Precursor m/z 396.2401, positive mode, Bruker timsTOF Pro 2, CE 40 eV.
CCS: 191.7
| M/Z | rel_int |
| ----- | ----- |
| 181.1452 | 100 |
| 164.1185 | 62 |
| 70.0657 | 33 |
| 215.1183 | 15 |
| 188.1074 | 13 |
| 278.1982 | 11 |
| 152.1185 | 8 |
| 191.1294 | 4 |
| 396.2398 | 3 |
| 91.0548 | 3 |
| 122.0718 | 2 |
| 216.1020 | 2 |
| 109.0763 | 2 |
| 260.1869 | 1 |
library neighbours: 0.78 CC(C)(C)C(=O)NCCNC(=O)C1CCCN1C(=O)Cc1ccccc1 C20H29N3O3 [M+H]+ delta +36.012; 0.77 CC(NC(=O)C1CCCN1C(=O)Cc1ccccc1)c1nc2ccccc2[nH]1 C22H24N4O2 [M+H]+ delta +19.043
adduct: [M+H]+
candidate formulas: C13H31FN9O2P (+1.5 ppm), C22H29N5O2 (+1.8 ppm), C18H35ClFN3O3 (-5.8 ppm), C17H27F2N9 (-7.4 ppm); 36 CHNOPSFCl formulas within 10 ppm
formula: C22H29N5O2
precursor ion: C22H30N5O2+
fragments: 181.1452 C9H17N4+; 164.1185 C9H14N3+; 70.0657 C4H8N+
diagnostic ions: 91.0548 = benzyl/tropylium; 70.0657 = pyrrolinium (proline/pyrrolidine immonium)
smiles: O=C(NCCc1nnc2n1CCCCC2)C1CCCN1C(=O)Cc1ccccc1
